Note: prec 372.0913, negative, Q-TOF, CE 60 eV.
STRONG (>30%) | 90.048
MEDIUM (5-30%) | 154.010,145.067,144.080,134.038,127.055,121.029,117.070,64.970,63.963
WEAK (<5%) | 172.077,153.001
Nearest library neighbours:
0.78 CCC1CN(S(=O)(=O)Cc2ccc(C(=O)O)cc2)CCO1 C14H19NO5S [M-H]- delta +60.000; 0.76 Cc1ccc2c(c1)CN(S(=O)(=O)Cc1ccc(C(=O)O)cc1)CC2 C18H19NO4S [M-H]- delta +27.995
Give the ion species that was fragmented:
[M-H]-
Q: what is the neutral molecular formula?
C19H19NO5S
Determine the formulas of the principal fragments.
154.010 C7H6O2S-, 134.038 C8H6O2-, 90.048 C7H6-, 64.970 HO2S-, 63.963 O2S-
2D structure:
O=C(O)c1cccc(CS(=O)(=O)N2CCC3(C2)OCc2ccccc23)c1
Compound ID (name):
3-[({3H-spiro[2-benzofuran-1,3'-pyrrolidin]-1'-yl}sulfonyl)methyl]benzoic acid
